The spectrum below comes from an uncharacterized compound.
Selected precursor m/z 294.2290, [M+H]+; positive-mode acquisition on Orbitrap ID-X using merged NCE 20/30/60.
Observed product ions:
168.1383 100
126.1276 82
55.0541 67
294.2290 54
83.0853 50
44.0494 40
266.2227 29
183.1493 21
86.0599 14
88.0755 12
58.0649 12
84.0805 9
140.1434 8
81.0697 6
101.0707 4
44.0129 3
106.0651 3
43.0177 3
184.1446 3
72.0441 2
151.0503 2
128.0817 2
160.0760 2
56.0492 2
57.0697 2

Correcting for [M+H]+, the parent compound comes out at 294.2290 - 1.0073 = 293.2217 Da.
The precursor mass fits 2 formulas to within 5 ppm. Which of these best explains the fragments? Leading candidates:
C15H27N5O +0.6 ppm, 99%
C12H28FN5O2 -3.3 ppm, 65%
Fragment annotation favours C15H27N5O, with a +0.6 ppm error and RDBE of 5.
Interpreting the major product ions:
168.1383 C10H18NO+, loss of C5H10N4
126.1276 C8H16N+, loss of C7H12N4O
88.0755 C4H10NO+, loss of C11H18N4
86.0599 C4H8NO+, loss of C11H20N4
84.0805 C5H10N+, loss of C10H18N4O
83.0853 C6H11+, loss of C9H17N5O
58.0649 C3H8N+, loss of C12H20N4O
55.0541 C4H7+, loss of C11H21N5O
44.0494 C2H6N+, loss of C13H22N4O
Output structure CCN(C(=O)Cn1nnnc1C(C)(C)C)C1CCCCC1, formula C15H27N5O.
